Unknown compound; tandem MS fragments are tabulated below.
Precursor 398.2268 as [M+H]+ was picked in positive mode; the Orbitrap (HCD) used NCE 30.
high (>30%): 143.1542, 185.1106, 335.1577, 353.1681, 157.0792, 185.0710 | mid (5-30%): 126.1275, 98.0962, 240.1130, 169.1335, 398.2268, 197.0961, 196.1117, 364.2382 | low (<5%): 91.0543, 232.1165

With [M+H]+ as the ion type, we get M = 398.2268 - 1.0073 = 397.2195.
The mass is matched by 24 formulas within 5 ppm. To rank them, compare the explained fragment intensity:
C23H31N3OS +1.9 ppm, 99%
C13H29F2N9OS +2.9 ppm, 90%
C15H35N5O3S2 +3.5 ppm, 84%
Looks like C23H31N3OS is the answer: fragments fit, +1.9 ppm, RDBE 10.
Formulas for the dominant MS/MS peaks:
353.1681 C21H25N2OS+, loss of dimethylamine or ethylamine (C2H7N)
335.1577 C21H23N2S+, loss of C2H9NO
185.1106 C9H17N2S+, loss of C14H15NO
157.0792 C7H13N2S+, loss of C16H19NO
143.1542 C8H19N2+, loss of C15H13NOS
Substructures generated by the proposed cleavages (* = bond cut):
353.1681 *C1CCCCC1NC(=S)NC(c1ccccc1)C(O)c1ccccc1
335.1577 *C1CCCCC1NC(=S)NC(c1ccccc1)C(*)c1ccccc1
185.1106 *C(=S)NC1CCCCC1N(C)C
157.0792 *NC(=S)NC1CCCCC1*
Note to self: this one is CN(C)C1CCCCC1NC(=S)NC(c1ccccc1)C(O)c1ccccc1, C23H31N3OS.
